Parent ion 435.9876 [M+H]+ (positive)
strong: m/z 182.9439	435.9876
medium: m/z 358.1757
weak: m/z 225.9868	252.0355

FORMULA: C18H15BrClN3OS
FRAGMENTS: 182.9439 C7H4BrO+
SMILES: O=C(c1cccc(Br)c1)N1CCN(c2nc3ccc(Cl)cc3s2)CC1
INSTRUMENT: Orbitrap ID-X
COLLISION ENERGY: NCE 20
